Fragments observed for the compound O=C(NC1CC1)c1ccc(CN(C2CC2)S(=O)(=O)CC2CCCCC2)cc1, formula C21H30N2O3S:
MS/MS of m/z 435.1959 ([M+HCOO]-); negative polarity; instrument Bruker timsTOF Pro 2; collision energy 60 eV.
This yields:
strong (>30%): 161.064 216.107
medium (5-30%): 120.013
weak (<5%): 119.000
CCS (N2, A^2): 199.5
